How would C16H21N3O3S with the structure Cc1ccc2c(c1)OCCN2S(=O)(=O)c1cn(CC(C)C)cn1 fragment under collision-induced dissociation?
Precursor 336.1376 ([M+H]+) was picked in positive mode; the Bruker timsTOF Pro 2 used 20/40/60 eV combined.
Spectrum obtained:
peak 107.050 0.02, peak 120.082 0.03, peak 134.061 0.31, peak 148.077 0.08, peak 149.085 1.00,
peak 336.139 0.05
Ion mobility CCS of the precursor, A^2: 174.6
